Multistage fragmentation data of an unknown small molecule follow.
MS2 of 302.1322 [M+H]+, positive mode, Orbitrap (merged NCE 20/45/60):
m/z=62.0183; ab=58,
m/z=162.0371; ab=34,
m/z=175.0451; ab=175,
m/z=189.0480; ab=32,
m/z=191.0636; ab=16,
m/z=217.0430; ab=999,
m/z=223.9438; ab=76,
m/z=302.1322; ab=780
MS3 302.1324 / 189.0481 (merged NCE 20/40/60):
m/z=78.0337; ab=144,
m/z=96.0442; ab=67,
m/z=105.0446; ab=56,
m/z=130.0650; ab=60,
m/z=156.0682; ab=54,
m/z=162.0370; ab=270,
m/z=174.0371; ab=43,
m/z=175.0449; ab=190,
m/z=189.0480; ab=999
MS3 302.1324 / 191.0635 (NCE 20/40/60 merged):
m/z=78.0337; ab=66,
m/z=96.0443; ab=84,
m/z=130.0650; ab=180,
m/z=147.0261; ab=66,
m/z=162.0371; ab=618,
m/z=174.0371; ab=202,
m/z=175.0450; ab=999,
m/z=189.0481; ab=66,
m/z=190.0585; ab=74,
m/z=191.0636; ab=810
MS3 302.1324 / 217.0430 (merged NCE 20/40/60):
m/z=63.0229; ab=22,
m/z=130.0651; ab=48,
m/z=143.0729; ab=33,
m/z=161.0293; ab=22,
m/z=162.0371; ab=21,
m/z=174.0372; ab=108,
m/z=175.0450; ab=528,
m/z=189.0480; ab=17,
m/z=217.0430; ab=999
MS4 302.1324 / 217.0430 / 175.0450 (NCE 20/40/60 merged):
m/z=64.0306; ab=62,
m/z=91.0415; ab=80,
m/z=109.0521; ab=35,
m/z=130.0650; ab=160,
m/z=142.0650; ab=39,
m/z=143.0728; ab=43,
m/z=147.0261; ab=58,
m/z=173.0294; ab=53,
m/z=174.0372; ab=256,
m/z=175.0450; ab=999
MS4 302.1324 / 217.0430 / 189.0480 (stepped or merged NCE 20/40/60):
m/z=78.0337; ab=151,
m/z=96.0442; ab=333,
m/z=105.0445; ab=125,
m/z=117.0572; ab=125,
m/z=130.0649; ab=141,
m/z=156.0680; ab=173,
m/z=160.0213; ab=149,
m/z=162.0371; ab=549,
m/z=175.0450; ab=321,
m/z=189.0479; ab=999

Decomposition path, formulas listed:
C16H20N3OS+, minus C6H11NO gives C10H9N2S+
C16H20N3OS+, minus C6H9NO gives C10H11N2S+
C16H20N3OS+, minus C5H11N gives C11H9N2OS+, minus CNO gives C10H9NS+
C16H20N3OS+, minus C5H11N gives C11H9N2OS+, minus CO gives C10H9N2S+
Composition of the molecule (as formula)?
C16H19N3OS
In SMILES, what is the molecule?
C(NC(=O)NC1CCCC1)c1ccnc(-c2ccsc2)c1
